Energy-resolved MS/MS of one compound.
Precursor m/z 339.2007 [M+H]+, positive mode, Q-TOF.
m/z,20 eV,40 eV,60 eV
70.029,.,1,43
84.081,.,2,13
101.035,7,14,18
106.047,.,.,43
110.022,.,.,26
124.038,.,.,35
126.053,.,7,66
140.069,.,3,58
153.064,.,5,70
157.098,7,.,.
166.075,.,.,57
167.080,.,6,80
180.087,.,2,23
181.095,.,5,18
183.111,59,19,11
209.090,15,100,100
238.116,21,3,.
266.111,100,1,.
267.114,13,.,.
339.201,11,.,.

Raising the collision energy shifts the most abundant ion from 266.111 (C10H15F3N3O2+) to 209.090 (C8H12F3N2O+).
FRAGMENTS: 266.111 C10H15F3N3O2+; 238.116 C9H15F3N3O+; 209.090 C8H12F3N2O+; 183.111 C7H14F3N2+; 181.095 C7H12F3N2+; 180.087 C7H11F3N2+; 167.080 C6H10F3N2+; 153.064 C5H8F3N2+
FORMULA: C14H25F3N4O2
SMILES: CC1CN(C(=O)NCC(=O)NC(C)(C)C)CCN1CC(F)(F)F
